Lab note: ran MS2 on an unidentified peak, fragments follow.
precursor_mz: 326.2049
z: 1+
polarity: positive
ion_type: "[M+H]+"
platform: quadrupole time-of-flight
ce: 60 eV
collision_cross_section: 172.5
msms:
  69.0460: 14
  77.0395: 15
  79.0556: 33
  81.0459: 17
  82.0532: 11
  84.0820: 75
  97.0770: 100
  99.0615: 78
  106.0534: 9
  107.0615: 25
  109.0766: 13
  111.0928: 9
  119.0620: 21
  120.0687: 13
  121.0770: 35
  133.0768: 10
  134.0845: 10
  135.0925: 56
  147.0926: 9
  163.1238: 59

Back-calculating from [M+H]+, 326.2049 - 1.0073 yields a neutral mass of 325.1976 Da.
Formula: C17H25F2N3O, +3.2 ppm, RDBE 6 (one of 21 candidates at 10 ppm).
Breaking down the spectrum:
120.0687 C7H8N2+, loss of C10H18F2NO
109.0766 C6H9N2+, loss of C11H17F2NO
99.0615 C6H8F+, loss of C11H18FN3O
97.0770 C5H9N2+, loss of C12H17F2NO
84.0820 C5H10N+, loss of C12H16F2N2O; tetrahydropyridinium (piperidine type)
82.0532 C4H6N2+, loss of C13H20F2NO
69.0460 C3H5N2+, loss of C14H21F2NO
Which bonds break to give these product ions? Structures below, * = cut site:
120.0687 *CC(*)c1nccn1CC
109.0766 *C(*)c1nccn1CC
97.0770 *c1nccn1CC
84.0820 *C1CCCCN1*
The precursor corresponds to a C17H25F2N3O species with structure CCn1ccnc1C1CCCCN1C(=O)C1CCCC(F)(F)C1.
